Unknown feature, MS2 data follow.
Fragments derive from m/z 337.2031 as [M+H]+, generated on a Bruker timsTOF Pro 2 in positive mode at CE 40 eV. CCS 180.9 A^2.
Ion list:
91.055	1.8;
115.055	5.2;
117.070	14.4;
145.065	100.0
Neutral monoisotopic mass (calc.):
336.1950
Any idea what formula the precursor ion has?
C20H25N4O+
What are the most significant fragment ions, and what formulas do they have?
145.065 C10H9O+, 117.070 C9H9+, 115.055 C9H7+
How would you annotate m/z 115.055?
C9H7+
From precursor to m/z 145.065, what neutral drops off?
C10H16N4
Which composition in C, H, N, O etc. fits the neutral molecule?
C20H24N4O
How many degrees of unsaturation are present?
11
Substructures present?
amide, benzene ring
Write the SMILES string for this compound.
Cc1ccc(N2CCCN(C(=O)c3ccc4c(c3)CCC4)CC2)nn1
Which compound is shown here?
1-(2,3-dihydro-1H-indene-5-carbonyl)-4-(6-methylpyridazin-3-yl)-1,4-diazepane
